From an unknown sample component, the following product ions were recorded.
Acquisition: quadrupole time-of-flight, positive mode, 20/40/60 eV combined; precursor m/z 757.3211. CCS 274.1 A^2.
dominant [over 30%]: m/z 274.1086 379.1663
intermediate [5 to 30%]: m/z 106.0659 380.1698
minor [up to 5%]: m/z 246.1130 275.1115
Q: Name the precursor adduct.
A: [2M+H]+
Q: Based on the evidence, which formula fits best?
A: C22H22N2O4
Q: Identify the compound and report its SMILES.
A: O=C(O)C1CN(C(=O)C2CC(=O)N(c3ccccc3)C2)CC1c1ccccc1
